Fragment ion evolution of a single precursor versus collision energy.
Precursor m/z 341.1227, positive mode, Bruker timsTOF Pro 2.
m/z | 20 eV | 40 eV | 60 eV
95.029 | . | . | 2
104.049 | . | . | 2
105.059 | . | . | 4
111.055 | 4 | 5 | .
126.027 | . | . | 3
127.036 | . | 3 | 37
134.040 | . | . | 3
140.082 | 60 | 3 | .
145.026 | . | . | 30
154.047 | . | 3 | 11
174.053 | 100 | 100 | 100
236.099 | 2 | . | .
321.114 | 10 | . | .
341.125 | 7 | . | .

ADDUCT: [M+H]+
FRAGMENTS: 174.053 C8H7F3N+; 145.026 C7H4F3+; 140.082 C6H10N3O+; 127.036 C7H5F2+
FORMULA: C15H15F3N4O2
SMILES: O=C(CNc1cccc(C(F)(F)F)c1)NCc1nc(C2CC2)no1
NAME: N-[(3-cyclopropyl-1,2,4-oxadiazol-5-yl)methyl]-2-{[3-(trifluoromethyl)phenyl]amino}acetamide
